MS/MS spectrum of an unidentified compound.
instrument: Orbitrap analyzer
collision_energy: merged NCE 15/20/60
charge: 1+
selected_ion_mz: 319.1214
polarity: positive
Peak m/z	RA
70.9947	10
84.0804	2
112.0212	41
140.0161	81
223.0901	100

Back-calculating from [M+H]+, 319.1214 - 1.0073 yields a neutral mass of 318.1141 Da.
Considering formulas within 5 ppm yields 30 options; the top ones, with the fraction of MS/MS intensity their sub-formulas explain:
C10H19ClN8S -0.2 ppm, 65%
C15H18N4O2S -2.9 ppm, 100%
C7H20ClFN8OS -3.8 ppm, 48%
C8H23N4O5PS +4.5 ppm, 48%
Result: C15H18N4O2S explains the most MS/MS signal at -2.9 ppm, RDBE 9.
Top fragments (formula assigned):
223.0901 C11H15N2OS+, loss of C4H4N2O
140.0161 C6H6NOS+, loss of C9H13N3O
112.0212 C5H6NS+, loss of C10H13N3O2
Give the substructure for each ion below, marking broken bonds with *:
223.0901 *C1CCCN(C(=O)c2sc(C)nc2C)C1
140.0161 *C(=O)c1sc(C)nc1C
112.0212 *c1sc(C)nc1C
The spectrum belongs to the C15H18N4O2S compound Cc1nc(C)c(C(=O)N2CCCC(Oc3cccnn3)C2)s1.
